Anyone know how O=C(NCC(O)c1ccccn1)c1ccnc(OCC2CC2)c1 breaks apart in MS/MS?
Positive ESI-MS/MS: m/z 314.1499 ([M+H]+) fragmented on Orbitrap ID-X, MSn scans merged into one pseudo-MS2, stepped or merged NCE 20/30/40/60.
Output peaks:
+++ above 30% of base peak: [55.054 [C4H7+] 80.049 [C5H6N+] 94.029 [C5H4NO+] 94.065 [C6H8N+] 104.049 [C7H6N+] 122.024 [C6H4NO2+] 122.060 [C7H8NO+] 242.092 [C13H12N3O2+] 296.139 [C17H18N3O2+]]
++ 5-30%: [51.023 [C4H3+] 53.039 [C4H5+] 56.049 67.018 70.065 78.034 [C5H4N+] 93.057 [C6H7N+] 96.044 [C5H6NO+] 121.076 [C7H9N2+] 138.091 314.148 [C17H20N3O3+]]
